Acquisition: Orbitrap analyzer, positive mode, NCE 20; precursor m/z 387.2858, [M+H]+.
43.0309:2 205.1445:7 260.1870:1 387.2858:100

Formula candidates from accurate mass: C16H34F4N6 (+1.1 ppm), C21H34N6O (-2.3 ppm), C23H43ClS (+2.9 ppm), C23H37F3O (-2.9 ppm), C13H36ClFN10 (-3.0 ppm); 9 CHNOPSFCl formulas within 5 ppm
Which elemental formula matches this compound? C21H34N6O
The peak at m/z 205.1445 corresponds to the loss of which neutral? C10H18N2O
What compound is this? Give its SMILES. Cc1nc(N2CCCC2)cc(N2CCN(CC(=O)N3CCCCCC3)CC2)n1
Identity: 1-(azepan-1-yl)-2-{4-[2-methyl-6-(pyrrolidin-1-yl)pyrimidin-4-yl]piperazin-1-yl}ethan-1-one
